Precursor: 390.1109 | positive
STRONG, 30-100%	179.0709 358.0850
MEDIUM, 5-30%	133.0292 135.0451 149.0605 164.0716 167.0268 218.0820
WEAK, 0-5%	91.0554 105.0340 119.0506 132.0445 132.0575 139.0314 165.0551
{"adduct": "[M+H]+", "neutral_mass": "389.1030", "formula": "C20H20ClNO5", "groups": "ester; amide; methoxy; benzene ring; aryl chloride", "smiles": "COC(=O)c1cc(CNC(=O)C2COc3ccc(Cl)cc3C2)ccc1OC", "instrument": "Bruker timsTOF Pro 2", "collision_energy": "40 eV", "ccs": "189.2"}
